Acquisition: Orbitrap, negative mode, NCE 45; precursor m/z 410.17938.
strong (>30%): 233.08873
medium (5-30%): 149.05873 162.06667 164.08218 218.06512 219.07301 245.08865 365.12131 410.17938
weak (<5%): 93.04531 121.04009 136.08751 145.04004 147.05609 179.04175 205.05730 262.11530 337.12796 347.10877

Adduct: [M-H]-
Neutral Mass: 411.1871
Precursor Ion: C22H22F2N5O-
Fragments: 365.12131 C20H15F2N4O-; 245.08865 C14H11F2N2-; 233.08873 C13H11F2N2-; 219.07301 C12H9F2N2-; 218.06512 C12H8F2N2-; 164.08218 C8H10N3O-; 162.06667 C8H8N3O-; 149.05873 C7H7N3O-
Neutral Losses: C2H7N (dimethylamine or ethylamine) to 365.12131
Formula: C22H23F2N5O
Rdbe: 13
Groups: amide, benzene ring, pyridine, piperidine, imidazole, aryl fluoride
Smiles: c1(C2CCN(c3ncccc3C(=O)N(C)C)CC2)ncc(-c2ccc(F)c(F)c2)[nH]1
